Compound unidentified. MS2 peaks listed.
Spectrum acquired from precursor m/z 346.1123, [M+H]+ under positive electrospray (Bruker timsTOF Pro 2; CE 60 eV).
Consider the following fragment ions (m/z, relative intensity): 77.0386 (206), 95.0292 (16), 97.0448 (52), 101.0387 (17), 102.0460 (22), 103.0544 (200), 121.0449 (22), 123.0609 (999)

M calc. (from [M+H]+): 346.1123 - 1.0073 = 345.1050 Da
Filtering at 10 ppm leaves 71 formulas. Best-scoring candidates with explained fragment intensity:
C13H14F3N5O3 +0.4 ppm, 100%
C14H18F2N3O3P -1.0 ppm, 100%
C18H17ClFN3O +1.8 ppm, 100%
C11H19N7O2S2 +2.5 ppm, 100%
C16H13F2N5O2 +3.7 ppm, 100%
Fragment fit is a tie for C18H17ClFN3O and C13H14F3N5O3. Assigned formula C18H17ClFN3O (+1.8 ppm, RDBE 11).
Formulas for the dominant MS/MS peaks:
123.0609 C8H8F+, loss of C10H10ClN3O
103.0544 C8H7+, loss of C10H11ClFN3O
97.0448 C6H6F+, loss of C12H12ClN3O
77.0386 C6H5+, loss of C12H13ClFN3O; phenyl
Fragment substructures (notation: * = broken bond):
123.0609 *Cc1ccc(F)c(C)c1
103.0544 *Cc1ccc(*)c(C)c1
97.0448 *c1ccc(F)c(*)c1
77.0386 *c1ccc(*)cc1
Everything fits Cc1cc(CNC(C)c2noc(-c3ccc(Cl)cc3)n2)ccc1F, a C18H17ClFN3O molecule.
No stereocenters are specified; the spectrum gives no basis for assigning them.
